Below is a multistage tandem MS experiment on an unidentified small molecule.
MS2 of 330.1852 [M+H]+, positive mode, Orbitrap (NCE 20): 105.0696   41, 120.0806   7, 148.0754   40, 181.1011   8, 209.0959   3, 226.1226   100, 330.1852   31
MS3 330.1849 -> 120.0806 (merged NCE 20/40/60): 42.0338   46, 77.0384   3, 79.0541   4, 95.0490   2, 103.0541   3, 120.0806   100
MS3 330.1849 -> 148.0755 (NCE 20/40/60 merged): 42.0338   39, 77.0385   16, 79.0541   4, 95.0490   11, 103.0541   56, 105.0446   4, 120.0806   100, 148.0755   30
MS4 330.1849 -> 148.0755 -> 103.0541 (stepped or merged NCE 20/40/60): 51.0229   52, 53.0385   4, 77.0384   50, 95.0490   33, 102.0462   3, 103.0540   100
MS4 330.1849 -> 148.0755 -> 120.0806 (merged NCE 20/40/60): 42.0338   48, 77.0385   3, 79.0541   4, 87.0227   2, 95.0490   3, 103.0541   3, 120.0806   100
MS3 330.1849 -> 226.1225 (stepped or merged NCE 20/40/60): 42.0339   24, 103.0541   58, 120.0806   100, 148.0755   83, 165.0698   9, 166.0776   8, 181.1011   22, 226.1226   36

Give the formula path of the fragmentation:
C23H24NO+ -(C15H14O)-> C8H10N+
C23H24NO+ -(C14H14)-> C9H10NO+ -(CH3NO)-> C8H7+
C23H24NO+ -(C14H14)-> C9H10NO+ -(CO)-> C8H10N+
C23H24NO+ -(C8H8)-> C15H16NO+
Give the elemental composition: C23H23NO. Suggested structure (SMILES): CC(NC(=O)C(C)(c1ccccc1)c1ccccc1)c1ccccc1.
